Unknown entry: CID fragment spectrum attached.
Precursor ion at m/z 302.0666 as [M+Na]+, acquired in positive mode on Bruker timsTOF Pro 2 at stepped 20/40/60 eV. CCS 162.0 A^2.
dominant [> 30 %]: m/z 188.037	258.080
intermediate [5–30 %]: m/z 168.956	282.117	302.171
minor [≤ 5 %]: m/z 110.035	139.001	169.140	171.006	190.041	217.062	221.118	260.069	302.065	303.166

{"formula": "C10H17NO6S", "smiles": "COC1CS(=O)(=O)CC1NC(=O)C(C)(C)C(=O)O", "name": "2-[(4-methoxy-1,1-dioxo-1lambda6-thiolan-3-yl)carbamoyl]-2,2-dimethylacetic acid"}
